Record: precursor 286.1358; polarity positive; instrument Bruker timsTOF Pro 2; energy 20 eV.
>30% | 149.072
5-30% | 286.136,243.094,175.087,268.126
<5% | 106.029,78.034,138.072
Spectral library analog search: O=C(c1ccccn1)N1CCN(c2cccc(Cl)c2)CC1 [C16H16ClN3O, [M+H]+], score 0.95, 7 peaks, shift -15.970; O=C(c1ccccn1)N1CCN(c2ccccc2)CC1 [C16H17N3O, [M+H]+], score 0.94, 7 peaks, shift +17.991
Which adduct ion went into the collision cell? [M+H]+
Candidate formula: C16H16FN3O
Key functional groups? amide; aniline nitrogen; benzene ring; pyridine; piperazine; aryl fluoride
Putative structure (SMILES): O=C(c1ccccn1)N1CCN(c2ccccc2F)CC1
What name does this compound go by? 1-(2-fluorophenyl)-4-(pyridine-2-carbonyl)piperazine
